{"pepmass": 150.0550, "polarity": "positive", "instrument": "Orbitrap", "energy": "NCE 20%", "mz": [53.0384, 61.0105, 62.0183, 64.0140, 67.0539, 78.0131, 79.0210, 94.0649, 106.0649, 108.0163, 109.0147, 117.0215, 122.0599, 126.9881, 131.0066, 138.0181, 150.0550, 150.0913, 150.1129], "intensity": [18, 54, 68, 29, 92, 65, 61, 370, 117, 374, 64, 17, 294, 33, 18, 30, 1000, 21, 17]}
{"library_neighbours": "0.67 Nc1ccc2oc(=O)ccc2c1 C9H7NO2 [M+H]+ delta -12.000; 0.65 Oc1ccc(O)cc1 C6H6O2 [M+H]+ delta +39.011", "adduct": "[M+H-H2O]+", "candidate_formulas": "C8H9NO3 (+0.3 ppm), C6H11F2NS (+1.6 ppm)", "formula": "C8H9NO3", "fragments": "122.0599 C7H8NO+; 106.0649 C7H8N+; 94.0649 C6H8N+", "smiles": "Cc1ncc(CO)c(C=O)c1O", "name": "pyridoxal", "reported_from": "Homo sapiens"}
